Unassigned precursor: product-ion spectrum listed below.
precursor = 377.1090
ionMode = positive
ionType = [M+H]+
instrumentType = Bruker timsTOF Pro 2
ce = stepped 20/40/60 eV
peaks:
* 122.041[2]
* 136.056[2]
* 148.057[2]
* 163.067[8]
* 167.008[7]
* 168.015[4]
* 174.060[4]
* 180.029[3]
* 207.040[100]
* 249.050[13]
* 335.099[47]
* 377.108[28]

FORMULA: C17H17FN4O3S
SMILES: c1cc(N(C(C)=O)c2nc(Cn3c(C(C)C)noc3=O)cs2)ccc1F
